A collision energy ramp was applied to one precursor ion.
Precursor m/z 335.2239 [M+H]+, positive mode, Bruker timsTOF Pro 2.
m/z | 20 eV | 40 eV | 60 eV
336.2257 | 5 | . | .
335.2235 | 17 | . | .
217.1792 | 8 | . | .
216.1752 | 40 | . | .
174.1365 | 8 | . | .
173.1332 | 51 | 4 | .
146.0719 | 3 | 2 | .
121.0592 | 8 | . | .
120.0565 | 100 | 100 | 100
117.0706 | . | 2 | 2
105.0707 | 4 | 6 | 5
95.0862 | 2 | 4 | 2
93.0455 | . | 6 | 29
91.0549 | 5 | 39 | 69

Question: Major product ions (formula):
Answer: 216.1752 C15H22N+; 173.1332 C13H17+; 120.0565 C6H6N3+; 91.0549 C7H7+
Question: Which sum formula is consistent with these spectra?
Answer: C21H26N4
Question: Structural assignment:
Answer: CC(NC(c1ccccc1)C1CCCCC1)c1nnc2ccccn12
